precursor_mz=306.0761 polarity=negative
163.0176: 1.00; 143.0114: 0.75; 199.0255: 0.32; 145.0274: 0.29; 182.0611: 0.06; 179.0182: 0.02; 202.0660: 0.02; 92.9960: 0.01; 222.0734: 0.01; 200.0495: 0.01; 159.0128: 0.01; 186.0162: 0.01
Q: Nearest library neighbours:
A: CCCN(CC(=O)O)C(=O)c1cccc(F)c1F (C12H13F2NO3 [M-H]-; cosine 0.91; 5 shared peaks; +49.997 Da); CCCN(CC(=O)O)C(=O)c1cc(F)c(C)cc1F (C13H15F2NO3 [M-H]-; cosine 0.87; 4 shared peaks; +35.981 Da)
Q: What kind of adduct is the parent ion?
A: [M-H]-
Q: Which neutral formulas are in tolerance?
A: C13H13F4NO3 (+0.7 ppm), C8H11F2N7O4 (-2.2 ppm), C15H14FNO5 (-7.2 ppm); 54 CHNOPSFCl formulas within 10 ppm
Q: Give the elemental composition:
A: C13H13F4NO3
Q: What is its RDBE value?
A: 6
Q: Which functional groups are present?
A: carboxylic acid, amide, benzene ring, trifluoromethyl, aryl fluoride
Q: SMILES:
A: CC(C)C(NC(=O)c1cccc(C(F)(F)F)c1F)C(=O)O
Q: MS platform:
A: Bruker timsTOF Pro 2
Q: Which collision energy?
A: 40 eV
Q: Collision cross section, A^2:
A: 166.7
